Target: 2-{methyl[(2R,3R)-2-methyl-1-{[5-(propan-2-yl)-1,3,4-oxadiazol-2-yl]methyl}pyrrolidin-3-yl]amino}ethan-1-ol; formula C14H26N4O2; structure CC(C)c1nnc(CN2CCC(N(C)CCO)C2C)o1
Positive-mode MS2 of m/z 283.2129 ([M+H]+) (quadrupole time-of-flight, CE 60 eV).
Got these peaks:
peak_mz: 70.066 intensity: 137
peak_mz: 80.050 intensity: 134
peak_mz: 81.058 intensity: 150
peak_mz: 82.066 intensity: 199
peak_mz: 84.082 intensity: 186
peak_mz: 86.061 intensity: 616
peak_mz: 88.076 intensity: 358
peak_mz: 96.082 intensity: 1000
peak_mz: 100.077 intensity: 107
peak_mz: 114.092 intensity: 202
peak_mz: 125.107 intensity: 103
peak_mz: 128.108 intensity: 119
Collision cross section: 167.7
